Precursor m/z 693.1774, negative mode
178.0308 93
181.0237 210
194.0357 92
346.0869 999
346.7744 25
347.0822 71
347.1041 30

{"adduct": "[2M-H]-", "neutral_mass": "347.0940", "formula": "C16H17N3O4S", "smiles": "c1(C(=O)NCCc2nc3c(s2)CCCC3)ccc([N+](=O)[O-])c(O)c1", "name": "3-hydroxy-4-nitro-N-[2-(4,5,6,7-tetrahydro-1,3-benzothiazol-2-yl)ethyl]benzamide", "instrument": "Bruker timsTOF Pro 2", "collision_energy": "60 eV"}
